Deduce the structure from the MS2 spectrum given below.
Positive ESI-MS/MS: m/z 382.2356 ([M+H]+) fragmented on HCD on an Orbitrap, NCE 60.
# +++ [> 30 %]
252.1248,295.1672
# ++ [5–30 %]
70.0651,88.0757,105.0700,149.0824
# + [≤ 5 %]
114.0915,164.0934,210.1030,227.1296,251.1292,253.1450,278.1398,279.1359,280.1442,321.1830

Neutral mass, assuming [M+H]+: 382.2356 - 1.0073 = 381.2283 Da.
20 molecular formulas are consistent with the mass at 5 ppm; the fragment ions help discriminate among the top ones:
C20H27N7O +1.6 ppm, 100%
C16H32FN3O6 +2.1 ppm, 91%
C12H31N9O3S +3.3 ppm, 94%
Note: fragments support C20H27N7O best. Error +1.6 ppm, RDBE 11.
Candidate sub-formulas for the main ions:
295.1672 C16H19N6+, loss of C4H9NO
252.1248 C14H14N5+, loss of C6H14N2O
105.0700 C8H9+, loss of C12H19N7O
88.0757 C4H10NO+, loss of C16H18N6
70.0651 C4H8N+, loss of C16H20N6O
Product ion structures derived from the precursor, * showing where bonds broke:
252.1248 *c1nc(Nc2ccc(C)c(C)c2)c2cnn(C)c2n1
105.0700 *c1ccc(C)c(C)c1
Compound: n1cc2c(Nc3ccc(C)c(C)c3)nc(N3CCN(CCO)CC3)nc2n1C; Formula: C20H27N7O
